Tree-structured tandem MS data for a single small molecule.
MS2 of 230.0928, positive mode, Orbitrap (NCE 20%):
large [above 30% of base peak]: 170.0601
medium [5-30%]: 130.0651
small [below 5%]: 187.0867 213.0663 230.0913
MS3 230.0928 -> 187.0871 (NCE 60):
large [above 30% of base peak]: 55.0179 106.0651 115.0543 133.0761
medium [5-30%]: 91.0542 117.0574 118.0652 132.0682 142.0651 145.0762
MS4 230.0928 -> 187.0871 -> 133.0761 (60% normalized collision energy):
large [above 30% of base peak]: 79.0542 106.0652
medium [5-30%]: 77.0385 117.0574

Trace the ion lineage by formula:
C12H12N3O2+ -(CHNO)-> C11H11N2O+ -(C3H2O)-> C8H9N2+
{"adduct": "[M+H]+", "formula": "C12H11N3O2", "smiles": "NC1=NC(=O)C(Cc2c[nH]c3ccccc23)O1", "name": "(5R)-2-imino-5-(1H-indol-3-ylmethyl)-5H-1,3-oxazol-4-ol"}
